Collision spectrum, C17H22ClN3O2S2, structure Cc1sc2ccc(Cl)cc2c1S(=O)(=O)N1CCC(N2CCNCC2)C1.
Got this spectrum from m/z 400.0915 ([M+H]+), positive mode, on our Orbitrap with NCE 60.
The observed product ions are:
44.049 = 0.26 <C2H6N+> / 56.049 = 0.15 <C3H6N+> / 68.049 = 0.27 <C4H6N+> / 69.057 = 0.26 <C4H7N+> / 70.065 = 0.19 <C4H8N+> / 82.065 = 0.15 <C5H8N+> / 85.076 = 0.12 <C4H9N2+> / 87.091 = 0.53 <C4H11N2+> / 97.076 = 0.13 <C5H9N2+> / 125.107 = 0.33 <C7H13N2+> / 180.987 = 0.80 <C9H6ClS+> / 196.982 = 1.00
